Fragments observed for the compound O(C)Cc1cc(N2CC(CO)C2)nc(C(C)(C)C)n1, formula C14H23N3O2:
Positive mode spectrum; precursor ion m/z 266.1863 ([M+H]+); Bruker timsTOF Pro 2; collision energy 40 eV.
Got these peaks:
mz:
93.045,161.095,176.119,208.145,236.140,250.155,251.162,266.187
I(rel):
53,24,25,100,21,31,19,66
